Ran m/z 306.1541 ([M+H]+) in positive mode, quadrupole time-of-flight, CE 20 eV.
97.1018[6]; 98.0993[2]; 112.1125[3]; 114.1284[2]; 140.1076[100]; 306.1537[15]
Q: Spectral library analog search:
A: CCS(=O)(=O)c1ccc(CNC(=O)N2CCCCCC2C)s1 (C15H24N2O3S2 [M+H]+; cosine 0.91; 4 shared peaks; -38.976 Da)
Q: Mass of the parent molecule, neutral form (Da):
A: 305.1463
Q: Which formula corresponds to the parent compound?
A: C12H18F3N5O
Q: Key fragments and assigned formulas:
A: 140.1076 C8H14NO+, 112.1125 C7H14N+, 97.1018 C7H13+
Q: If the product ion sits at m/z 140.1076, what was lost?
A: C4H5F3N4
Q: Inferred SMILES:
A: CC1CC(C)CN(C(=O)NCc2nc(C(F)(F)F)n[nH]2)C1
